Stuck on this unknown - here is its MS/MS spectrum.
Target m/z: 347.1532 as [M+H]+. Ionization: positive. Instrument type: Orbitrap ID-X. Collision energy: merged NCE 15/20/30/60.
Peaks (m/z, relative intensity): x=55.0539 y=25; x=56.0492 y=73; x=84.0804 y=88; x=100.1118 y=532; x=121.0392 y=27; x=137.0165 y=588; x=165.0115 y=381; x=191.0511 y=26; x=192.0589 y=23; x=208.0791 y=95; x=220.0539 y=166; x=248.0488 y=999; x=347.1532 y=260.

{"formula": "C17H22N4O2S", "smiles": "CCc1nc2sc(C(c3ccco3)N3CCCC(C)C3)c(O)n2n1"}
